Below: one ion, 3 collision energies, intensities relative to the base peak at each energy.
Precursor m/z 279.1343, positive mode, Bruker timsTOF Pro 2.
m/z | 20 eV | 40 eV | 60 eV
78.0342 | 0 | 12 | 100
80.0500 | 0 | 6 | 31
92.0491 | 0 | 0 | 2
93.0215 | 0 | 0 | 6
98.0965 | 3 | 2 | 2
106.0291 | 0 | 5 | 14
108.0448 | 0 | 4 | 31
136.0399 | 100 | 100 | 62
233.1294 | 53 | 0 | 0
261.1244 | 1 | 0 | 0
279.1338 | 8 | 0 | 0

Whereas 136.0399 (C7H6NO2+) is the most intense fragment under gentle conditions, 78.0342 (C5H4N+) prevails under harsh ones.
ADDUCT	[M+H]+
FRAGMENTS	233.1294 C13H17N2O2+, 136.0399 C7H6NO2+, 108.0448 C6H6NO+, 106.0291 C6H4NO+, 80.0500 C5H6N+, 78.0342 C5H4N+
FORMULA	C14H18N2O4
SMILES	COc1ncccc1C(=O)NC1(C(=O)O)CCCCC1
